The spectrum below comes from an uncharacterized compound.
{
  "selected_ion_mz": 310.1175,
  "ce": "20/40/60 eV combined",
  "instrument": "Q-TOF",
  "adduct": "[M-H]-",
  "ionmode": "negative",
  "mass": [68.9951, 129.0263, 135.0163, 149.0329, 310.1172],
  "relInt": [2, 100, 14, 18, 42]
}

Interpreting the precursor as [M-H]- gives M = 310.1175 + 1.0073, i.e. 311.1248 Da.
Note: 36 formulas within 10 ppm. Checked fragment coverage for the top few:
C15H16F3N3O +0.7 ppm, 100%
C12H17F4N3O2 -2.9 ppm, 100%
C8H13F4N9 +5.7 ppm, 100%
Explained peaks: C15H16F3N3O ties C8H13F4N9. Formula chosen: C15H16F3N3O (+0.7 ppm, RDBE 8).
Given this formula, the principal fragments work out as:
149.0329 C5H4F3N2-, loss of C10H11NO
135.0163 C4H2F3N2-, loss of C11H13NO
129.0263 C5H3F2N2-, loss of C10H12FNO
Structural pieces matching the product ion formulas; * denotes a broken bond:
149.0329 *Cn1ccc(C(F)(F)F)n1
135.0163 *n1ccc(C(F)(F)F)n1
The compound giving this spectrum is N-[2-(2-methylphenyl)ethyl]-2-[3-(trifluoromethyl)-1H-pyrazol-1-yl]acetamide, C15H16F3N3O, SMILES FC(F)(F)c1ccn(CC(=O)NCCc2ccccc2C)n1.
